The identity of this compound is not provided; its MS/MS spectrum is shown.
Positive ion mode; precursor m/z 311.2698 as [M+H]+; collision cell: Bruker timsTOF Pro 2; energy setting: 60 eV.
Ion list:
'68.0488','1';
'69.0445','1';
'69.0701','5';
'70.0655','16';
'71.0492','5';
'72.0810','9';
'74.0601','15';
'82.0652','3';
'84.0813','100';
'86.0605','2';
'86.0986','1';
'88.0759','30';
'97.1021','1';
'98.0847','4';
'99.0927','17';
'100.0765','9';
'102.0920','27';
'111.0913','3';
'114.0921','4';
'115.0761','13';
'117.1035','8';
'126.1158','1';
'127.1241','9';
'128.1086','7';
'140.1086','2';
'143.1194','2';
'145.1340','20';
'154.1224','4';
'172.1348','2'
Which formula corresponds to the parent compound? C18H34N2O2
What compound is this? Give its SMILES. CC(C)C(=O)N1CCCN(CCOC2CCCCCC2)CC1
